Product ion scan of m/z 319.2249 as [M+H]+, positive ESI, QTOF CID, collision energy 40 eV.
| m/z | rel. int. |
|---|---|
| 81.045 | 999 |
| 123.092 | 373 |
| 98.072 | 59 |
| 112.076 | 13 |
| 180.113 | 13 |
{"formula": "C16H26N6O", "smiles": "CC(C)n1nccc1CN1CCCC(O)(Cc2nncn2C)C1"}
